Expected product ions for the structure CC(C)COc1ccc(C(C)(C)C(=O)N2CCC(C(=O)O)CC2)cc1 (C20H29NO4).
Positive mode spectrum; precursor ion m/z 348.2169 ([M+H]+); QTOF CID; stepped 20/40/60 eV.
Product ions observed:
(77.039 2) (C6H5+), (82.066 2) (C5H8N+), (95.050 5) (C6H7O+), (107.050 32) (C7H7O+), (128.072 3) (C6H10NO2+), (135.082 97) (C9H11O+), (170.119 19) (C9H16NO2+), (191.144 100) (C13H19O+), (348.218 63) (C20H30NO4+)
CCS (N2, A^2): 190.9
